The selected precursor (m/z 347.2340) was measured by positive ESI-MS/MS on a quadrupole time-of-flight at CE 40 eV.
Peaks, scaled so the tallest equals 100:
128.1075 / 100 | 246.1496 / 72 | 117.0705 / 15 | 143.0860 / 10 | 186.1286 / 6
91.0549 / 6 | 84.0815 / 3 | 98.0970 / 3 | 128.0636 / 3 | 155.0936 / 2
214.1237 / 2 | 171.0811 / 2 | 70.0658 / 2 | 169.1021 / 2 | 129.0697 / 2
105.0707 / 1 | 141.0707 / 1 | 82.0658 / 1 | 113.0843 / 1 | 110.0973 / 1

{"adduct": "[M+H]+", "formula": "C20H30N2O3", "smiles": "O(C)C(=O)C1CC(c2ccccc2)CN(CCN2CCOC(C)C2)C1"}
